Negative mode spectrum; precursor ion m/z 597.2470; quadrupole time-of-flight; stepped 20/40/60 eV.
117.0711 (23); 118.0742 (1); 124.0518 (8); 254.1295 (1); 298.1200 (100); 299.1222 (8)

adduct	[2M-H]-
formula	C16H17N3O3
fragments	298.1200 C16H16N3O3-, 124.0518 C5H6N3O-, 117.0711 C9H9-
rdbe	10
smiles	Cn1cc(C(=O)N2CC(C(=O)O)C(c3ccccc3)C2)cn1
name	rac-(3R,4R)-1-(1-methyl-1H-pyrazole-4-carbonyl)-4-phenylpyrrolidine-3-carboxylic acid
